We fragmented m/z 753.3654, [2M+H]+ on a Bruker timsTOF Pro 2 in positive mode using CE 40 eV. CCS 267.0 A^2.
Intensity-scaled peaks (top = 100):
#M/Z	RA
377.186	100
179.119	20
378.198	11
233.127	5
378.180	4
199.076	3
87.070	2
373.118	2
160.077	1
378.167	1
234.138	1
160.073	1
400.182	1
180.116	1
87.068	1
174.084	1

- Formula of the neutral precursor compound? C23H24N2O3
- What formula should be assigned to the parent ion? C46H49N4O6+
- Substructures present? amide; benzene ring
- Putative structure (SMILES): CC(Oc1cccc2ccccc12)C(=O)Nc1ccc(CC(=O)N(C)C)cc1
